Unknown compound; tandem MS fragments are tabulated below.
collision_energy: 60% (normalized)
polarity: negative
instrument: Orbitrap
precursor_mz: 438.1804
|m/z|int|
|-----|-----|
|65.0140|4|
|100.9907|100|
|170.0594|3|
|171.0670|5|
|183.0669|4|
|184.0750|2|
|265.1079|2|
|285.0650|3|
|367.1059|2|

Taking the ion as [M-H]-, the neutral mass is 438.1804 + 1.0073 = 439.1877 Da.
Taking C22H26ClN7O from the 76 candidates at 5 ppm (-2.4 ppm error, RDBE 13).
Peak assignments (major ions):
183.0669 C10H7N4-, loss of C12H18ClN3O
171.0670 C9H7N4-, loss of C13H18ClN3O
170.0594 C9H6N4-, loss of C13H19ClN3O
100.9907 C3H2ClN2-, loss of C19H23N5O
65.0140 C3HN2-, loss of C19H24ClN5O
Note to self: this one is O=C(C1CCCN(c2ccc3[nH]c(C4(n5cc(Cl)cn5)CC4)nc3n2)C1)N1CCCC1, C22H26ClN7O.
